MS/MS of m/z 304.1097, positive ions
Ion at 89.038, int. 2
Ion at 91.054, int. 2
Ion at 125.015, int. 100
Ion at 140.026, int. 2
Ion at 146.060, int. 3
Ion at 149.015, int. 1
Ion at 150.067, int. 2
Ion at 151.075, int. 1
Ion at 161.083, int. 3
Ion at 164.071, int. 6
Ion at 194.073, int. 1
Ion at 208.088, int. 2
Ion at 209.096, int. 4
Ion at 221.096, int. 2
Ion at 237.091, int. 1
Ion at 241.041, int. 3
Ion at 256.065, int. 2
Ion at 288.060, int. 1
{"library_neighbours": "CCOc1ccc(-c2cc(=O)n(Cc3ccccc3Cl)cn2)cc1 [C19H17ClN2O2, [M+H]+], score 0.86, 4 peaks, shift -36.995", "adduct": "[M+H]+", "neutral_mass": "303.1026", "formula": "C17H18ClNO2", "fragments": "241.041 C15H10ClO+; 209.096 C15H13O+; 164.071 C9H10NO2+; 146.060 C9H8NO+; 125.015 C7H6Cl+", "smiles": "COc1cc2c(cc1OC)C(c1ccc(Cl)cc1)NCC2", "name": "1-(4-chlorophenyl)-6,7-dimethoxy-1,2,3,4-tetrahydroisoquinoline", "instrument": "Orbitrap ID-X", "collision_energy": "60% (normalized)"}
